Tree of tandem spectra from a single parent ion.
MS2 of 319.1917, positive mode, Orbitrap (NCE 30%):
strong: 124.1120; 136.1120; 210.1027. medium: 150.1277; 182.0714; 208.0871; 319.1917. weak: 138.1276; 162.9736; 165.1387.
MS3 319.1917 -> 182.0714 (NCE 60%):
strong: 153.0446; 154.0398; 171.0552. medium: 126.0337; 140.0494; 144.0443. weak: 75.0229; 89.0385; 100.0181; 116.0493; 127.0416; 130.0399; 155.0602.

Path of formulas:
C20H23N4+ -(C9H15N)-> C11H8N3+
Q: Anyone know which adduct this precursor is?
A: [M+H]+
Q: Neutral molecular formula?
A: C20H22N4
Q: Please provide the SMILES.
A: N#Cc1cc(N2CC(N3CC4CCCC4C3)C2)nc2ccccc12
